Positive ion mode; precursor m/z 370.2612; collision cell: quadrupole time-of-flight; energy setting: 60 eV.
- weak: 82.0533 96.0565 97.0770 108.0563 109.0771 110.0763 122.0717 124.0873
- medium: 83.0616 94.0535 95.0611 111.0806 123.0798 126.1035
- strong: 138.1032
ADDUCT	[M+H]+
CANDIDATE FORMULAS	C21H31N5O (+2.9 ppm), C15H33F2N5O3 (-3.3 ppm), C21H39NS2 (+4.1 ppm), C13H35N7O3S (+4.6 ppm), C16H37FN3O3P (-4.7 ppm); 18 CHNOPSFCl formulas within 10 ppm
FORMULA	C21H31N5O
SMILES	CN(C)c1ncc(CNC2CCN(C(=O)CCc3ccccc3)CC2)n1C
NAME	1-[4-({[2-(dimethylamino)-1-methyl-1H-imidazol-5-yl]methyl}amino)piperidin-1-yl]-3-phenylpropan-1-one
